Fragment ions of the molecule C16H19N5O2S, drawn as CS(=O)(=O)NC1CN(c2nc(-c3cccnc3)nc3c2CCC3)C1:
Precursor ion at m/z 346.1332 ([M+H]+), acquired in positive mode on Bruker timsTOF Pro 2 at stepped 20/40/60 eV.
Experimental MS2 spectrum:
94.065 / 5.8
121.076 / 14.4
196.087 / 6.2
211.102 / 6.3
225.114 / 78.9
239.129 / 8.6
252.125 / 10.9
346.133 / 100.0
CCS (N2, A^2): 184.1
